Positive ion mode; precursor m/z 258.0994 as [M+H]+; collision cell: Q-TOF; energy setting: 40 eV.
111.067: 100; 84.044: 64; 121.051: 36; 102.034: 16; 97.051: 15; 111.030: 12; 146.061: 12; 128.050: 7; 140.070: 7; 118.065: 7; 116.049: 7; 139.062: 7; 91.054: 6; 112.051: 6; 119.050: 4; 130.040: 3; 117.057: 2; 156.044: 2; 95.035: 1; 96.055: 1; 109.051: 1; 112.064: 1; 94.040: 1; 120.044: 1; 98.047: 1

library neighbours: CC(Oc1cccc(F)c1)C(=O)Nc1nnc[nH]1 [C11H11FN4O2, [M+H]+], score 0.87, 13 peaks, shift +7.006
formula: C12H11N5O2
name: 2-(4-cyanophenoxy)-N-(4H-1,2,4-triazol-3-yl)propanamide
smiles: CC(Oc1ccc(C#N)cc1)C(=O)Nc1nnc[nH]1
